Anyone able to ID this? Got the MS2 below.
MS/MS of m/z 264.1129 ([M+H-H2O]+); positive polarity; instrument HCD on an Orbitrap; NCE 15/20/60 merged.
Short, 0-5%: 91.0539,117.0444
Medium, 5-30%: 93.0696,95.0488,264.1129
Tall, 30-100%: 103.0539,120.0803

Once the [M+H-H2O]+ adduct is accounted for, M = 264.1129 + 17.0033 = 281.1162 Da.
Formula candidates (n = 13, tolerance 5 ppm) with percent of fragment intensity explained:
C16H15N3O2 -0.8 ppm, 100%
C7H17FN7O2P -1.2 ppm, 99%
C13H16FN3O3 -4.9 ppm, 100%
Tie-break: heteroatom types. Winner C16H15N3O2 (-0.8 ppm, RDBE 11); runner-up C13H16FN3O3 needs more element kinds.
Proposed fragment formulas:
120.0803 C8H10N+, loss of C8H4N2O
103.0539 C8H7+, loss of C8H7N3O
93.0696 C7H9+, loss of C9H5N3O
91.0539 C7H7+, loss of C9H7N3O; benzyl/tropylium
Fragments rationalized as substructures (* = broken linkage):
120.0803 *NCC(*)c1ccccc1
103.0539 *CC(*)c1ccccc1
93.0696 *C(*)c1ccccc1
91.0539 *C(*)c1ccccc1
Structure: N#Cc1ccc(NC(=O)NCC(O)c2ccccc2)cc1 (C16H15N3O2).
